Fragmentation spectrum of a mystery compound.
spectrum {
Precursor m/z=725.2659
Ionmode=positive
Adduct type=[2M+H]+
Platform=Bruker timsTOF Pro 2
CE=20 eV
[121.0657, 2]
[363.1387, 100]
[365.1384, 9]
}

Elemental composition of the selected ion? C36H45N4O8S2+. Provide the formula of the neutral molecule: C18H22N2O4S. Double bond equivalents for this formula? 9. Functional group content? methoxy; sulfonamide; benzene ring; pyridine. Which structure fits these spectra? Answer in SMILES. CCOc1ccc(S(=O)(=O)N(Cc2ccccc2OC)C2CC2)cn1.
